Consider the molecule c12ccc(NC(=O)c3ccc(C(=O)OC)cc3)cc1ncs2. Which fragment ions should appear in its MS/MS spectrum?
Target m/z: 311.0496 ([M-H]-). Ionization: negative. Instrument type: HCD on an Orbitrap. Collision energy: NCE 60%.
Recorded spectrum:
MZ: 41.998, 57.975, 115.030, 120.021, 121.029, 143.024, 147.002, 148.009, 149.017, 174.996
relative abundance: 24, 8, 21, 42, 100, 7, 13, 12, 18, 52
